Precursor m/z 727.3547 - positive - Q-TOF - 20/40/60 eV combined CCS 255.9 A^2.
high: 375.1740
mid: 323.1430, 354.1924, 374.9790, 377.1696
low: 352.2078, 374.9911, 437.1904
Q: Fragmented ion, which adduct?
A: [2M+Na]+
Q: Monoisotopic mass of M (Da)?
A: 352.1821
Q: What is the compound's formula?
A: C18H28N2O3S
